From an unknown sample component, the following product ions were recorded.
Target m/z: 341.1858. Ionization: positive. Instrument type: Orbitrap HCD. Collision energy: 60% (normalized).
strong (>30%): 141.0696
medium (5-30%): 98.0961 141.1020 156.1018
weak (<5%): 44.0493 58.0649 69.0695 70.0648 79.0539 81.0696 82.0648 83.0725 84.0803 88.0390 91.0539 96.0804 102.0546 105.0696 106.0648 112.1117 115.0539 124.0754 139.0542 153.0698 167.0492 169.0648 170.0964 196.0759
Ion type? [M+H]+
MolecularFormula: C20H24N2O3
Functional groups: amide; methoxy; carbamate; benzene ring; piperidine
Structure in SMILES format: COC(=O)N1CCC(CNC(=O)Cc2cccc3ccccc23)CC1
